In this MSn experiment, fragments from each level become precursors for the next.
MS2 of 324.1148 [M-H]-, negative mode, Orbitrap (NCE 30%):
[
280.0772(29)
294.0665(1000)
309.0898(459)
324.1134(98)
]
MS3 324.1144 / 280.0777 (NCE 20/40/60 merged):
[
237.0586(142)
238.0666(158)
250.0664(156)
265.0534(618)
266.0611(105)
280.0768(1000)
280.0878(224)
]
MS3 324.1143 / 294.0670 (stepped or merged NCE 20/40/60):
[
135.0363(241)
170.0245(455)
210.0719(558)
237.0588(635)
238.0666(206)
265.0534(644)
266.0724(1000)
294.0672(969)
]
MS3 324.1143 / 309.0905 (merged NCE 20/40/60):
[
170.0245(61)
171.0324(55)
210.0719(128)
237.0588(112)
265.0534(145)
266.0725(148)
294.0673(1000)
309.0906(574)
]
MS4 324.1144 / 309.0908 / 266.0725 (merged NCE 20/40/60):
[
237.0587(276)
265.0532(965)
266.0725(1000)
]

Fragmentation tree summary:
C18H15FN3O2-, minus CH4N2 gives C17H11FNO2-
C18H15FN3O2-, minus C2H6 gives C16H9FN3O2-
C18H15FN3O2-, minus CH3 gives C17H12FN3O2-, minus C2H3O gives C15H9FN3O-
1. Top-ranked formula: C18H16FN3O2
2. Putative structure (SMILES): COc1cc2c(cc1OC)-c1[nH]nc(Nc3cccc(F)c3)c1C2
